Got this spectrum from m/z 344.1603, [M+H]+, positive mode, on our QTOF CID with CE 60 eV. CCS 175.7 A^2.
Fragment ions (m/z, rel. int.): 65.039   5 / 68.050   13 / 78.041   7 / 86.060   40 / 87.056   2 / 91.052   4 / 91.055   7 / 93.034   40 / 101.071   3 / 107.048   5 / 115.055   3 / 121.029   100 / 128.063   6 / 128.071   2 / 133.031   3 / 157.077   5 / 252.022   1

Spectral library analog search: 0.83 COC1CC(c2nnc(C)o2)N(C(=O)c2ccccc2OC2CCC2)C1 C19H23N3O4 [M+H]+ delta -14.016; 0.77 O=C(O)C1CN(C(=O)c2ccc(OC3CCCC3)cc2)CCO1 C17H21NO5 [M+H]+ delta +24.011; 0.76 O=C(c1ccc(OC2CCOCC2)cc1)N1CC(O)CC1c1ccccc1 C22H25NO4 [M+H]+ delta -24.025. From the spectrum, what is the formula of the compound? C18H21N3O4. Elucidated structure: Cc1noc(C2CC(O)CN2C(=O)c2ccccc2OC2CCC2)n1.
